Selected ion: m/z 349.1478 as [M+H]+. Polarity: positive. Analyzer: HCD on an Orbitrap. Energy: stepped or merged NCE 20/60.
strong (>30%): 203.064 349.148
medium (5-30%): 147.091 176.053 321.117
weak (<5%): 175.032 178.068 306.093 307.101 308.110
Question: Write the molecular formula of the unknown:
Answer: C20H20N4S
Question: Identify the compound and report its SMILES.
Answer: n1cn(-c2nc(C)nc3sc4c(c23)CCCC4)c2cc(C)c(C)cc12
